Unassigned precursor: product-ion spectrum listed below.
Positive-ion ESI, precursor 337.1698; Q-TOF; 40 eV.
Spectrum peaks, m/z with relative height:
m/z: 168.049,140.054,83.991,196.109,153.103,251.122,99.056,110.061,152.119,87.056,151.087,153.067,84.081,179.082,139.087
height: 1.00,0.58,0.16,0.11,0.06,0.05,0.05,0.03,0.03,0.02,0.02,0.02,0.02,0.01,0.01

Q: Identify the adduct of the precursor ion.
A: [M+H]+
Q: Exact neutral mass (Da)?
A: 336.1620
Q: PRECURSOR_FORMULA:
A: C16H25N4O2S+
Q: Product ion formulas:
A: 168.049 C8H10NOS+; 140.054 C7H10NS+; 83.991 C3H2NS+
Q: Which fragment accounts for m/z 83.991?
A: C3H2NS+
Q: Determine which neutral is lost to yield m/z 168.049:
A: C8H15N3O
Q: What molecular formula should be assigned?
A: C16H24N4O2S
Q: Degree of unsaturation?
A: 7
Q: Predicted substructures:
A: amide, urea, piperidine, thiazole
Q: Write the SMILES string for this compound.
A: O=C(c1cnc(C(C)(C)C)s1)N1CCCC(N2CCNC2=O)C1
